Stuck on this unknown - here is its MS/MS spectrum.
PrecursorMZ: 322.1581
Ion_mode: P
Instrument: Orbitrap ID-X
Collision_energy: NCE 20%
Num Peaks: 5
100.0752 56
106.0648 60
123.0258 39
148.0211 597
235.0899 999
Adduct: [M+H]+
Neutral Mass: 321.1511
Precursor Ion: C16H24N3O2S+
Fragments: 235.0899 C12H15N2OS+; 148.0211 C8H6NS+; 106.0648 C7H8N+
Neutral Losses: C4H9NO (morpholine) to 235.0899
Diagnostic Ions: 100.0752 = methylene-morpholinium
Formula: C16H23N3O2S
Rdbe: 7
Groups: amide, tertiary amine, aniline nitrogen, benzene ring, morpholine
Smiles: CCCC(=O)NC(=S)Nc1ccc(CN2CCOCC2)cc1
